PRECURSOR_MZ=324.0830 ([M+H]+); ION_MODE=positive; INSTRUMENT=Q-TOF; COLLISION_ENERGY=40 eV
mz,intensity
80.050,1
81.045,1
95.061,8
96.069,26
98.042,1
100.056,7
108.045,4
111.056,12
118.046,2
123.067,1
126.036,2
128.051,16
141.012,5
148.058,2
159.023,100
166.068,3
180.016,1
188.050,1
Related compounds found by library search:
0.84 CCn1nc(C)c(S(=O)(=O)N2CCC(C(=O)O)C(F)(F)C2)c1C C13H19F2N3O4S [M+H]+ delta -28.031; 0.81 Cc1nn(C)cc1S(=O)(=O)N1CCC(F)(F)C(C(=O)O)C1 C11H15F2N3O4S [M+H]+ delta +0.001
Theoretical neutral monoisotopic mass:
323.0751
Proposed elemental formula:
C11H15F2N3O4S
Proposed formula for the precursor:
C11H16F2N3O4S+
Structure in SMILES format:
FC1(F)CN(S(=O)(=O)c2c(C)n[nH]c2C)CCC1C(=O)O
